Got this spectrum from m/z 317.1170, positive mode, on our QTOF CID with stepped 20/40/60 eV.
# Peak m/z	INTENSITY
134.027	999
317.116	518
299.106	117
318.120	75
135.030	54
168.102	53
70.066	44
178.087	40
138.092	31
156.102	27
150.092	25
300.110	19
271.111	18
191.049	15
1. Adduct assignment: [M+H]+
2. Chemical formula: C13H20N2O5S
3. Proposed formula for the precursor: C13H21N2O5S+
4. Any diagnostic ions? 70.066 = pyrrolinium (proline/pyrrolidine immonium)
5. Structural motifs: carboxylic acid; amide; sulfonamide; pyrrolidine
6. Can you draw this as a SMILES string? O=C(O)C1CN(C(=O)CN2CCCS2(=O)=O)CC1C1CC1
